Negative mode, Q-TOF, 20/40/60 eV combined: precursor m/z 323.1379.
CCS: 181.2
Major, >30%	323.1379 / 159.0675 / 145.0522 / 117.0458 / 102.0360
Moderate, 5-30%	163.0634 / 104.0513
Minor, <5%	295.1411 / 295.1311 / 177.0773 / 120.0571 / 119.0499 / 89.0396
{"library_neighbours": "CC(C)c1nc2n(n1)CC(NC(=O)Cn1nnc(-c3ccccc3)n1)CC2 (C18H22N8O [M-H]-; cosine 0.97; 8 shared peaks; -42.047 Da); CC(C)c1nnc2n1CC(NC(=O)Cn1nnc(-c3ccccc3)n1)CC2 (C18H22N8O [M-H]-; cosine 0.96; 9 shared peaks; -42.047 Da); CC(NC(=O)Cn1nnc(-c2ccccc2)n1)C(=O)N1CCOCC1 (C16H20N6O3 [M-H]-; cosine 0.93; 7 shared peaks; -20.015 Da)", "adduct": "[M-H]-", "formula": "C15H16N8O", "precursor_ion": "C15H15N8O-", "groups": "amide; benzene ring", "smiles": "O=C(Cn1nnc(-c2ccccc2)n1)NC1CCc2ncnn2C1"}
